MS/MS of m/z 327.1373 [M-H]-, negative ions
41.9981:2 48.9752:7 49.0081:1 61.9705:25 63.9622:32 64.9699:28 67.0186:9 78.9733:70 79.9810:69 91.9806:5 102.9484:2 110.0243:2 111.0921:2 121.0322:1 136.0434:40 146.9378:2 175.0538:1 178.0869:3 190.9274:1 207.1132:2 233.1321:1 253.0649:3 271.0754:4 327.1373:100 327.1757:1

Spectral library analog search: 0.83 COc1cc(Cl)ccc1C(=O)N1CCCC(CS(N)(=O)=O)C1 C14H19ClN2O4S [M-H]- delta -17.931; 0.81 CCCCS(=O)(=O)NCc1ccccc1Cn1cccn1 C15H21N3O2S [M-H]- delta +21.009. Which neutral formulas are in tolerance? C8H19ClF2N10 (-1.5 ppm), C16H25O5P (+1.9 ppm), C15H24N2O4S (-3.4 ppm), C13H18F2N6O2 (-4.1 ppm), C11H26ClN4O3P (+4.5 ppm); 27 CHNOPSFCl formulas within 5 ppm. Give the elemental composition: C15H24N2O4S. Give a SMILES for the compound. CCCCS(=O)(=O)NCC1CCN(C(=O)c2ccoc2)CC1. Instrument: Orbitrap ID-X, MSn scans merged into one pseudo-MS2. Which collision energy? stepped or merged NCE 20/40/45/60.
